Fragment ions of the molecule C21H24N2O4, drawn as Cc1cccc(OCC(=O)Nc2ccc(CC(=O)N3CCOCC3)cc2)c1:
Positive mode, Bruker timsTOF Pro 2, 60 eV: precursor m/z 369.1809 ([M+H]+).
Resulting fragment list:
High, 30-100%	91.0549 [C7H7+] 118.0656 [C8H8N+] 119.0731 [C8H9N+] 105.0704 [C8H9+] 146.0609 [C9H8NO+]
Mid, 5-30%	106.0661 [C7H8N+] 148.0762 [C9H10NO+] 88.0763 [C4H10NO+] 121.0655 [C8H9O+] 117.0579 [C8H7N+] 77.0391 [C6H5+] 131.0498 [C9H7O+] 93.0704 [C7H9+] 103.0545 [C8H7+] 90.0470 [C7H6+]
Low, 0-5%	79.0549 [C6H7+] 89.0388 [C7H5+] 107.0498 [C7H7O+] 104.0619 [C8H8+] 116.0499 [C8H6N+]
